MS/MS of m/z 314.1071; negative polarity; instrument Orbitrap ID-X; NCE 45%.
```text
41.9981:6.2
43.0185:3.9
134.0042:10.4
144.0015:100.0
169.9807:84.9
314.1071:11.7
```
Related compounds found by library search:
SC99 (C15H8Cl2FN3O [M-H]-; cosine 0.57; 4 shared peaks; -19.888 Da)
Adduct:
[M-H]-
Exact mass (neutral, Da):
315.1150
Which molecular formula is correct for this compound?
C14H19ClFN3O2
Exercise: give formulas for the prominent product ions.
144.0015 C6H4ClFN-; 134.0042 C7HFNO-; 43.0185 C2H3O-; 41.9981 CNO-
What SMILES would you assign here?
CC(O)CN1CCN(C(=O)Nc2cc(F)cc(Cl)c2)CC1
